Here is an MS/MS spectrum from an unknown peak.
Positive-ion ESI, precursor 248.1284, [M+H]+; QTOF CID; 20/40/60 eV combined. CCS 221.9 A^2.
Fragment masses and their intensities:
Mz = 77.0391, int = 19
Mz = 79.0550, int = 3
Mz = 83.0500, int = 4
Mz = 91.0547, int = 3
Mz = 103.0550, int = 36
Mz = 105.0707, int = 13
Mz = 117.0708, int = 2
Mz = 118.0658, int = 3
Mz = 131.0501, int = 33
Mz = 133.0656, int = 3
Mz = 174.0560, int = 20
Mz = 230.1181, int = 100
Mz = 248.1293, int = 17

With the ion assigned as [M+H]+, the free molecule has mass 248.1284 - 1.0073 = 247.1211.
Mass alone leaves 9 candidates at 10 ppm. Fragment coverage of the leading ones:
C14H17NO3 +1.1 ppm, 100%
C9H18ClN5O +4.6 ppm, 53%
C8H18N5O2P +5.3 ppm, 84%
C7H14FN7O2 +7.4 ppm, 100%
Rather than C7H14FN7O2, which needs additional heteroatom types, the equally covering C14H17NO3 is selected (+1.1 ppm, RDBE 7).
Peak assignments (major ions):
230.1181 C14H16NO2+, loss of water (H2O)
174.0560 C10H8NO2+, loss of C4H10O
133.0656 C9H9O+, loss of C5H9NO2
131.0501 C9H7O+, loss of C5H11NO2
105.0707 C8H9+, loss of C6H9NO3
103.0550 C8H7+, loss of C6H11NO3
91.0547 C7H7+, loss of C7H11NO3; benzyl/tropylium
83.0500 C5H7O+, loss of C9H11NO2
77.0391 C6H5+, loss of C8H13NO3; phenyl
Substructure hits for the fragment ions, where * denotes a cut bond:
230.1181 *C(=O)c1cccc(CCNC(=O)C2CC2C)c1
174.0560 *C(=O)NCCc1cccc(C(*)=O)c1
133.0656 *CCc1cccc(C(*)=O)c1
131.0501 *CCc1cccc(C(*)=O)c1
The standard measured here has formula C14H17NO3 and structure CC1CC1C(=O)NCCc1cccc(C(=O)O)c1.
